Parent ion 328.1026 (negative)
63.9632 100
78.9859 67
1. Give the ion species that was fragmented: [M-H]-
2. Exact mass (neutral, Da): 329.1097
3. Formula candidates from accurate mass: C15H20FNO4S (+0.5 ppm), C10H16ClN9O2 (-5.1 ppm), C11H19F3N3O3P (-5.3 ppm), C7H16F5N5O4 (-7.2 ppm); 52 CHNOPSFCl formulas within 10 ppm
4. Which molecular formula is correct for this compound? C15H20FNO4S
5. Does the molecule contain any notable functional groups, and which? amide; sulfone; benzene ring; aryl fluoride
6. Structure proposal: CS(=O)(=O)CCC(=O)NCC1CCOC1c1ccc(F)cc1
7. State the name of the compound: N-{[(2R,3S)-2-(4-fluorophenyl)oxolan-3-yl]methyl}-3-methanesulfonylpropanamide
8. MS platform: Bruker timsTOF Pro 2
9. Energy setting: 60 eV
10. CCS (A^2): 176.1
